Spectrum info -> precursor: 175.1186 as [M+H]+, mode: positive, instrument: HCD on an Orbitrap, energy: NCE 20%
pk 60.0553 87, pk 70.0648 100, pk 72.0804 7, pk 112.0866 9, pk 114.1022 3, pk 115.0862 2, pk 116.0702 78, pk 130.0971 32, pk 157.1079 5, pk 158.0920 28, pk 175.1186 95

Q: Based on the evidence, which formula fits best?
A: C6H14N4O2
Q: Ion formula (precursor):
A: C6H15N4O2+
Q: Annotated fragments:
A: 158.0920 C6H12N3O2+, 157.1079 C6H13N4O+, 130.0971 C5H12N3O+, 116.0702 C5H10NO2+, 112.0866 C5H10N3+, 72.0804 C4H10N+, 70.0648 C4H8N+, 60.0553 CH6N3+
Q: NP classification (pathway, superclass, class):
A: Amino acids and Peptides > Small peptides
Q: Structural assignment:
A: NC(N)=NCCCC(N)C(=O)O
Q: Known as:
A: Arginine
